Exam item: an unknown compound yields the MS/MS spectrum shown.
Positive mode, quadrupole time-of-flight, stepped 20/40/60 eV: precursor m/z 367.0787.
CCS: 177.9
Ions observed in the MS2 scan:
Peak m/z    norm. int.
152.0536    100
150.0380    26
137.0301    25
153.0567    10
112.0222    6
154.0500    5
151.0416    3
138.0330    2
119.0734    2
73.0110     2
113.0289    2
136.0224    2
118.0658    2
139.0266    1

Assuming [M+H]+, what neutral mass results? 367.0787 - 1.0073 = 366.0714 Da.
Taking C16H18N2O4S2 from the 160 candidates at 10 ppm (+1.7 ppm error, RDBE 9).
Working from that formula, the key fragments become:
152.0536 C8H10NS+, loss of C8H9NO4S
150.0380 C8H8NS+, loss of C8H11NO4S
137.0301 C7H7NS+, loss of C9H12NO4S
112.0222 C5H6NS+, loss of C11H13NO4S
Parts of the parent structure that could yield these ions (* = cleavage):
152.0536 *C(c1ncc(C)s1)C1CC1
150.0380 *C(c1ncc(C)s1)C1CC1
137.0301 *c1cnc(C(*)C2CC2)s1
112.0222 *C(*)c1ncc(C)s1
Hence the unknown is Cc1cnc(C(NS(=O)(=O)c2cccc3c2OCCO3)C2CC2)s1, corresponding to C16H18N2O4S2.
